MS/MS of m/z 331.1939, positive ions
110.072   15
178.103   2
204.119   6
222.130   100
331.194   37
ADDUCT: [M+H]+
FORMULA: C18H23FN4O
FRAGMENTS: 222.130 C13H17FNO+, 204.119 C13H15FN+
SMILES: Cc1nccc(NC(C)c2cc(F)ccc2N2CCC(O)CC2)n1
NAME: 1-(4-fluoro-2-{1-[(2-methylpyrimidin-4-yl)amino]ethyl}phenyl)piperidin-4-ol
INSTRUMENT: Bruker timsTOF Pro 2
COLLISION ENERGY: 20 eV
CCS: 181.0
